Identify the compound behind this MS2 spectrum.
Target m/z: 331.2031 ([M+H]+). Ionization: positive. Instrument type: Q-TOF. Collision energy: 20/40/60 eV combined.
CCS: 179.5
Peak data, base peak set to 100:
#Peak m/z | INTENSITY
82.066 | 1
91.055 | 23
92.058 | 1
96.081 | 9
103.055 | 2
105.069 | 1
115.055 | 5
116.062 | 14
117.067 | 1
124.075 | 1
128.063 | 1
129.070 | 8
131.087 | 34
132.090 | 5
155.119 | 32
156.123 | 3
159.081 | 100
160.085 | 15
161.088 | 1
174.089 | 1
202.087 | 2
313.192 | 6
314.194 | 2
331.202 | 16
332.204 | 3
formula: C19H26N2O3
groups: amide, alcohol, benzene ring, piperidine
smiles: C1(O)(CC(=O)NC)CCCN(C(=O)c2ccc(C)c3c2CCC3)C1
